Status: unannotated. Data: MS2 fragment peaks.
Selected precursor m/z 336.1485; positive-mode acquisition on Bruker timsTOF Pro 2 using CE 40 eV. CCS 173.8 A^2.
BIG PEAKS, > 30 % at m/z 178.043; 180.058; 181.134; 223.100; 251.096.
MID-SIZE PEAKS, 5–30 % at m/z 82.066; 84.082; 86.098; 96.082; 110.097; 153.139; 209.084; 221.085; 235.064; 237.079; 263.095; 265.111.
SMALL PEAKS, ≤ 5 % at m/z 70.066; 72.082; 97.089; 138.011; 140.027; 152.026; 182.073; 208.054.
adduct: [M+H]+
precursor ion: C17H23ClN3O2+
fragments: 251.096 C13H16ClN2O+, 180.058 C10H11ClN+, 178.043 C10H9ClN+
diagnostic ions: 84.082 = tetrahydropyridinium (piperidine type)
formula: C17H22ClN3O2
smiles: c1(N2CCCC(N3CCCN(C)C(=O)C3)C2=O)ccccc1Cl
name: 4-[1-(2-chlorophenyl)-2-oxopiperidin-3-yl]-1-methyl-1,4-diazepan-2-one
